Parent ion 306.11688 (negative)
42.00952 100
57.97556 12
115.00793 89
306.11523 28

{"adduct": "[M-H]-", "formula": "C16H21NO3S", "groups": "amide, alcohol, furan, thiophene", "smiles": "Cc1cc(C(=O)NCCC(CCO)c2cccs2)c(C)o1", "instrument": "Orbitrap ID-X, MSn scans merged into one pseudo-MS2", "collision_energy": "stepped or merged NCE 20/30/40/60"}
